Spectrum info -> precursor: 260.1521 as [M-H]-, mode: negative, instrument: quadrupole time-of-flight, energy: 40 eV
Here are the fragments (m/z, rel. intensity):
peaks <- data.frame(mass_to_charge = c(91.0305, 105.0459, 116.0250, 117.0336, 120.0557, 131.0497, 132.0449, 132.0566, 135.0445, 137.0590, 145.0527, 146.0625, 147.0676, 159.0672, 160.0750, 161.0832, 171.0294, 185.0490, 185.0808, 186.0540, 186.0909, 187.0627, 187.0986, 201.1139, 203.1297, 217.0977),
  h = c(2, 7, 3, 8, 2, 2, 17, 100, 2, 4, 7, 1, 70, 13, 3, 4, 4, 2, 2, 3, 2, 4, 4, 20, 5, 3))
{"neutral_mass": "261.1590", "precursor_ion": "C13H18N5O-", "formula": "C13H19N5O", "groups": "amide, aniline nitrogen, pyridine, pyrazole", "name": "N,3-dimethyl-2-({1-methyl-1H-pyrazolo[3,4-b]pyridin-4-yl}amino)butanamide", "smiles": "CNC(=O)C(Nc1ccnc2c1cnn2C)C(C)C"}
